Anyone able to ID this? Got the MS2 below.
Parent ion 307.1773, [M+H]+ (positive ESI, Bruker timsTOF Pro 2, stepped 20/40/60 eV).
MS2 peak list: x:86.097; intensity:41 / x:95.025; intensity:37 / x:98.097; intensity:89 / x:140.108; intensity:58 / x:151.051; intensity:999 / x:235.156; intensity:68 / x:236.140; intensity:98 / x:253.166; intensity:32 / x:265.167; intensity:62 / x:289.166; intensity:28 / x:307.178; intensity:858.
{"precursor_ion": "C15H23N4O3+", "fragments": "265.167 C13H21N4O2+, 253.166 C12H21N4O2+, 235.156 C12H19N4O+, 151.051 C7H7N2O2+, 140.108 C8H14NO+, 95.025 C4H3N2O+", "formula": "C15H22N4O3", "rdbe": "7", "groups": "amide; lactam; pyrazole", "smiles": "O=C1CCN(C(=O)c2cc3n(n2)CCCO3)CCCCCN1", "name": "5-{5H,6H,7H-pyrazolo[3,2-b][1,3]oxazine-2-carbonyl}-1,5-diazecan-2-one"}
